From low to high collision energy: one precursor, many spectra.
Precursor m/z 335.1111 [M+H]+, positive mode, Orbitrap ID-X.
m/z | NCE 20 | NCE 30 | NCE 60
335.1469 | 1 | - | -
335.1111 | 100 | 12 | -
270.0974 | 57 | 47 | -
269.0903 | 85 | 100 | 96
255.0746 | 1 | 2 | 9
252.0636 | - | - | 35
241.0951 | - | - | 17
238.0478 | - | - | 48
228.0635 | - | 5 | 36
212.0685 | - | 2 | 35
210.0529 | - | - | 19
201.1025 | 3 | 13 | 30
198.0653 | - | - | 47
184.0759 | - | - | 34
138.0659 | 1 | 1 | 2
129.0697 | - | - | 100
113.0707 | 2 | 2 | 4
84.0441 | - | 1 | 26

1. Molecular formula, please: C16H13F3N4O
2. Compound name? BQU57
3. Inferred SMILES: Cc1nn(C)c2c1C(c1ccc(C(F)(F)F)cc1)C(C#N)=C(N)O2
